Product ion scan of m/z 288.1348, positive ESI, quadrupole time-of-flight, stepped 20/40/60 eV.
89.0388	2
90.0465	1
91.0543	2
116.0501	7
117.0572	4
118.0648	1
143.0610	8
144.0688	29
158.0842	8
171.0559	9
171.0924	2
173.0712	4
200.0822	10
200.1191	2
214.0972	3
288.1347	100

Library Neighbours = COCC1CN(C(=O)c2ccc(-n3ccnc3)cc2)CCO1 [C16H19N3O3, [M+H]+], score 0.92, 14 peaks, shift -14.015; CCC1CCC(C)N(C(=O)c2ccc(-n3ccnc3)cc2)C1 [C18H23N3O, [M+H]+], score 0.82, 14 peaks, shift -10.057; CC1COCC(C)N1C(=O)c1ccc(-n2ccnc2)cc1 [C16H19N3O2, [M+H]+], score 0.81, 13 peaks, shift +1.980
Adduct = [M+H]+
Candidate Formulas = C15H17N3O3 (+1.9 ppm), C13H22NO4P (-3.9 ppm), C10H23F2N3S2 (-9.1 ppm); 28 CHNOPSFCl formulas within 10 ppm
Formula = C15H17N3O3
Precursor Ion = C15H18N3O3+
Smiles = O=C(c1ccc(-n2ccnc2)cc1)N1CCOC(CO)C1
